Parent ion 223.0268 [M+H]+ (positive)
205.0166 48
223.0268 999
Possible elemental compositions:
C10H7ClN2O2 (-0.4 ppm), C9H7N2O3P (+0.4 ppm), C7H11Cl2F3 (+2.4 ppm), C5H10ClF3N2S (-4.5 ppm); 11 CHNOPSFCl formulas within 5 ppm
Which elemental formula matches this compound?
C10H7ClN2O2
Composition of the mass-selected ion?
C10H8ClN2O2+
Annotated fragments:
205.0166 C10H6ClN2O+
Identify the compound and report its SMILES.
C(=O)(O)c1ccn(-c2ccccc2Cl)n1
Which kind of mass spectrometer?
Orbitrap ID-X
CE:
NCE 20
